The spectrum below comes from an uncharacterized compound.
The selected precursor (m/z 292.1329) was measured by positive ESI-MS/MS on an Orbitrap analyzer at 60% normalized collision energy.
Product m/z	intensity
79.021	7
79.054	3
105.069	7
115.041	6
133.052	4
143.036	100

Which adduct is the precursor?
[M+H-H2O]+
Annotation, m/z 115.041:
C8H5N+
From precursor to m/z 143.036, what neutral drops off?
C10H13O
Determine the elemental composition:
C19H19NO3
RDBE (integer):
11
2D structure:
Cc1ccc(C)c(OCCn2cc(C(=O)O)c3ccccc32)c1
